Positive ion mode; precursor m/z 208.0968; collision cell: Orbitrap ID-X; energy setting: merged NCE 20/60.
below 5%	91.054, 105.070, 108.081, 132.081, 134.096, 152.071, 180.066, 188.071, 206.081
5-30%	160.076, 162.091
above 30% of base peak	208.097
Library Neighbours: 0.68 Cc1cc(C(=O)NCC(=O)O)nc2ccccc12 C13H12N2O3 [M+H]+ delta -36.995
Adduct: [M+H]+
Candidate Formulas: C11H13NO3 (-0.1 ppm), C9H15F2NS (+0.9 ppm), C5H14N5O2P (+4.9 ppm); 4 CHNOPSFCl formulas within 5 ppm
Formula: C11H13NO3
Neutral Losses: CH2O2 (formic acid (or H2O + CO)) to 162.091
Smiles: Cn1cc(C(=O)O)c2c(c1=O)CCCC2
Name: 2-methyl-1-oxo-1,2,5,6,7,8-hexahydroisoquinoline-4-carboxylic acid
